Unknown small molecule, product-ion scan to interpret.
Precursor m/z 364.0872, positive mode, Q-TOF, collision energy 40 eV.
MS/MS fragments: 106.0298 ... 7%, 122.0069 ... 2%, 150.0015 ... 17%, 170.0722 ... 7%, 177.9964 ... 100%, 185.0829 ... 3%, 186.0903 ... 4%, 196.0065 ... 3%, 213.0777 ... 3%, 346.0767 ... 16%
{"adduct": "[M+H]+", "formula": "C18H13N5O2S", "smiles": "O=C(Nc1ccc(Nc2ncccn2)cc1)c1csc(-c2ccoc2)n1"}
